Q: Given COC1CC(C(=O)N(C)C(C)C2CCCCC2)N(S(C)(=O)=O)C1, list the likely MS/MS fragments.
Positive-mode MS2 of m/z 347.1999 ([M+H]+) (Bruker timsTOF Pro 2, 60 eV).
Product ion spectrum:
```text
(68.0510 465) <C4H6N+>
(69.0712 32) <C5H9+>
(78.9858 49) <CH3O2S+>
(82.0661 64) <C5H8N+>
(99.0688 61) <C5H9NO+>
(100.0766 512) <C5H10NO+>
(109.0772 23) <C6H9N2+>
(127.0882 74) <C6H11N2O+>
(146.0280 1000) <C5H8NO2S+>
(178.0545 130) <C6H12NO3S+>
```
CCS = 181.2
